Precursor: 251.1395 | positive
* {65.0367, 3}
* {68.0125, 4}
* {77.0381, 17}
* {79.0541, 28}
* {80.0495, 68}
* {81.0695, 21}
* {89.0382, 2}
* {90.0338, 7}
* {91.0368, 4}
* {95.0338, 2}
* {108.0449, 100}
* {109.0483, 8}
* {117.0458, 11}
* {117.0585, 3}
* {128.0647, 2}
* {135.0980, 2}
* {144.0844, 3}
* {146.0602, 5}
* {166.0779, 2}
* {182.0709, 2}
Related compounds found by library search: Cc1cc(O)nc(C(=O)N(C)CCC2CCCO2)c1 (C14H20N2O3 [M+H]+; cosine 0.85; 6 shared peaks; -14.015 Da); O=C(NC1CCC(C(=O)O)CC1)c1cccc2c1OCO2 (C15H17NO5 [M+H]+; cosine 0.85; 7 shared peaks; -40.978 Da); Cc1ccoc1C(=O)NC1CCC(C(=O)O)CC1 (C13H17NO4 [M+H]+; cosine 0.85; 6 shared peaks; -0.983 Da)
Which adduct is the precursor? [M+H]+
Empirical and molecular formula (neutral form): C13H18N2O3
Best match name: 6-hydroxy-N-(3-hydroxy-2,2-dimethylcyclobutyl)-4-methylpyridine-2-carboxamide
Please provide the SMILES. Cc1cc(O)nc(C(=O)NC2CC(O)C2(C)C)c1
Which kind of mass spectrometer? Bruker timsTOF Pro 2
Collision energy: 60 eV
CCS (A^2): 165.3
